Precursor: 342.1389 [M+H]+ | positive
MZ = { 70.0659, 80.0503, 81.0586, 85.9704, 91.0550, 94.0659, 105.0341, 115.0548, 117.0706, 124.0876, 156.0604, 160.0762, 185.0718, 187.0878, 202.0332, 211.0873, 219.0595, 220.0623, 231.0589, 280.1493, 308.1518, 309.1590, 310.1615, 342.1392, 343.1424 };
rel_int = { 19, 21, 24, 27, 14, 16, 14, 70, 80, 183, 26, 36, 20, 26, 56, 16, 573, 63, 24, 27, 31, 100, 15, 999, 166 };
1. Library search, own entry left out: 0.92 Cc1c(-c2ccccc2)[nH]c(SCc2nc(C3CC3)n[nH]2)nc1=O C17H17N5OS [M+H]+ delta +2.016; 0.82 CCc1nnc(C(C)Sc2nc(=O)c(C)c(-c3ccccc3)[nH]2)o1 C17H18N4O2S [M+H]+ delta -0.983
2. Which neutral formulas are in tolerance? C17H19N5OS (+1.7 ppm), C22H16FN3 (-3.5 ppm), C13H27NO5S2 (-4.2 ppm), C11H21ClF5N3O (+6.7 ppm); 53 CHNOPSFCl formulas within 10 ppm
3. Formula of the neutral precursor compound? C17H19N5OS
4. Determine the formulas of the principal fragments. 219.0595 C11H11N2OS+; 202.0332 C11H8NOS+; 124.0876 C6H10N3+
5. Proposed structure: Cc1c(-c2ccccc2)[nH]c(SCc2n[nH]c(C(C)C)n2)nc1=O
6. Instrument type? Bruker timsTOF Pro 2
7. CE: 20/40/60 eV combined
8. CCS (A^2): 176.9
